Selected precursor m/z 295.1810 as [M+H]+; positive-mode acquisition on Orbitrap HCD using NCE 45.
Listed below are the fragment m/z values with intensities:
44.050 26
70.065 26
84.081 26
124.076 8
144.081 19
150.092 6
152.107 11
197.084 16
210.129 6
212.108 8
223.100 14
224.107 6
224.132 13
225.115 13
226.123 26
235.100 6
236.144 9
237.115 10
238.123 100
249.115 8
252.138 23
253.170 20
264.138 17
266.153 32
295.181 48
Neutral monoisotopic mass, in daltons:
294.1732
Precursor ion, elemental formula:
C19H23N2O+
For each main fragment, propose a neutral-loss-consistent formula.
253.170 C17H21N2+, 252.138 C17H18NO+, 238.123 C16H16NO+, 226.123 C15H16NO+, 144.081 C10H10N+, 84.081 C5H10N+, 70.065 C4H8N+, 44.050 C2H6N+
m/z 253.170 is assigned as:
C17H21N2+
To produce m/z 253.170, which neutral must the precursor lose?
C2H2O
What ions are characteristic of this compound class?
84.081 = tetrahydropyridinium (piperidine type)
What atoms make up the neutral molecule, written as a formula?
C19H22N2O
What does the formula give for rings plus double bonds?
10
Any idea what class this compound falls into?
Eburnan-type alkaloids
Classification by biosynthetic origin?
Alkaloids; Tryptophan alkaloids
Can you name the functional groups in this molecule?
tertiary amine; benzene ring; indole; piperidine
Substance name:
eburnamonine
Write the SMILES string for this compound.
n12c3c(c4ccccc41)CCN1CCCC(CC)(CC2=O)C31
